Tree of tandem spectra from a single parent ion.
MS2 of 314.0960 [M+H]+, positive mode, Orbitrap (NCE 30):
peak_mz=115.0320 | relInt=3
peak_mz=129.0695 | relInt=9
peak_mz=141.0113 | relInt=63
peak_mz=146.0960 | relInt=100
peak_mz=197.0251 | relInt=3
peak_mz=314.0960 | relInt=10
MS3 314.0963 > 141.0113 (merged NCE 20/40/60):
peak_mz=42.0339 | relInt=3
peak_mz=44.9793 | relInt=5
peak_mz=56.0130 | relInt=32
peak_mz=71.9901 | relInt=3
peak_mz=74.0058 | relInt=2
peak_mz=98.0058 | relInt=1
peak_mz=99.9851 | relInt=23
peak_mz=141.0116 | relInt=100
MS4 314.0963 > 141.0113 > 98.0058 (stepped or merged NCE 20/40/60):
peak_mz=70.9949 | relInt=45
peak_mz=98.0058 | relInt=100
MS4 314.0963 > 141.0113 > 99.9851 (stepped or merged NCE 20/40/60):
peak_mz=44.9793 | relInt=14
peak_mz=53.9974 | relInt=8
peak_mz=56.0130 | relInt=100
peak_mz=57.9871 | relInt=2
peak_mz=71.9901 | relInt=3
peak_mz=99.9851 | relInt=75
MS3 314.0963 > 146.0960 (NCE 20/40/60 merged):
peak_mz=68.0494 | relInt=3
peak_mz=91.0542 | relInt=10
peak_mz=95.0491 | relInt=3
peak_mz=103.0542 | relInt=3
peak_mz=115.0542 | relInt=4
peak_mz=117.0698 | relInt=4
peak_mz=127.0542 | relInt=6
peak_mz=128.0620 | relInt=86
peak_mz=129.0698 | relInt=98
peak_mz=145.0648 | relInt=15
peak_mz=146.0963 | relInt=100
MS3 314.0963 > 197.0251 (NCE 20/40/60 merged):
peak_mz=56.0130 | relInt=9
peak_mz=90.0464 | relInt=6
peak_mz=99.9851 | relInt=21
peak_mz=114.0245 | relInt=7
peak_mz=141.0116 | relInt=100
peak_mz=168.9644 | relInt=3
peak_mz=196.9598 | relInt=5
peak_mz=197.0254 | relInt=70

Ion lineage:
C16H16N3O2S+ -(C11H11NO)-> C5H5N2OS+ -(CHNO)-> C4H4NS+
C16H16N3O2S+ -(C11H11NO)-> C5H5N2OS+ -(C2H3N)-> C3H2NOS+
C16H16N3O2S+ -(C6H4N2O2S)-> C10H12N+
C16H16N3O2S+ -(C9H9)-> C7H7N3O2S+
1. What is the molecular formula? C16H15N3O2S
2. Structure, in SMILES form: Cc1cc(N2C(=O)C3CCC(c4ccccc4)N3C2=O)sn1
